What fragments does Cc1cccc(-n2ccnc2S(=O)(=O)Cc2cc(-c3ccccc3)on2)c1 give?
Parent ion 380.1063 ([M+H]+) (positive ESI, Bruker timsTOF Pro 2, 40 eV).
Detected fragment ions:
Intense: m/z 103.055,105.034,130.066 [C9H8N+],146.061 [C9H8NO+],158.061 [C10H8NO+],158.085 [C10H10N2+],159.092 [C10H11N2+],171.093,172.098,177.049 [C9H9N2S+]
Moderate: m/z 289.135,316.145
